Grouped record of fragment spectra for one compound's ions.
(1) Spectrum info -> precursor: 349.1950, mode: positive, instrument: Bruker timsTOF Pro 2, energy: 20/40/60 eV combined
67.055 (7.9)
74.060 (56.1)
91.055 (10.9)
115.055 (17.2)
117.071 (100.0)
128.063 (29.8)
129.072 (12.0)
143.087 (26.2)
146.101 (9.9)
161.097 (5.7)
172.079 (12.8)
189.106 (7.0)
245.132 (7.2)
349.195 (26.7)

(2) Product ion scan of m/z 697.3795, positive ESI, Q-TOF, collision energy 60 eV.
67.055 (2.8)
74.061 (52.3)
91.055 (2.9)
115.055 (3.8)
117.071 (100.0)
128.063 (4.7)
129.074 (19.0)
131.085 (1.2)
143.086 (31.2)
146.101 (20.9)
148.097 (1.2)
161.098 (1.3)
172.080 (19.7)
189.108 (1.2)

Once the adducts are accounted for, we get 348.1877 from 349.1950 as [M+H]+; 348.1861 from 697.3795 as [2M+H]+.
Provide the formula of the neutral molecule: C19H28N2O2S. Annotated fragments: from the [M+H]+ precursor, 143.087 C11H11+, 128.063 C10H8+, 117.071 C9H9+, 115.055 C9H7+, 74.060 C3H8NO+. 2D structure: CCSC1CCC(NC(=O)NC2CCOC(c3ccccc3)C2)C1. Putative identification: 3-[3-(ethylsulfanyl)cyclopentyl]-1-(2-phenyloxan-4-yl)urea.
